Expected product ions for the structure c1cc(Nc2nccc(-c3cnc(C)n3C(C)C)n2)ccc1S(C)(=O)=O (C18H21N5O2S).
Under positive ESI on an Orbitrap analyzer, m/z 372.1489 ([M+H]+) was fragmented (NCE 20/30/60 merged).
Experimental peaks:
Product m/z | 108.0553 | 134.0711 | 135.0788 | 157.0761 | 250.1090 | 251.1168 | 266.1040 | 283.1071 | 330.1022 | 372.1493
Int. | 3 | 32 | 3 | 3 | 91 | 100 | 4 | 6 | 96 | 23
assignment | - | - | - | - | C14H12N5+ | - | - | - | C15H16N5O2S+ | C18H22N5O2S+
